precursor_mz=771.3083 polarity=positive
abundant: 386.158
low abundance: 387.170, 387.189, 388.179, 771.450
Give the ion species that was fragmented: [2M+H]+. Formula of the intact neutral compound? C22H21F2NO3. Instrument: Bruker timsTOF Pro 2. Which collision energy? 20 eV.
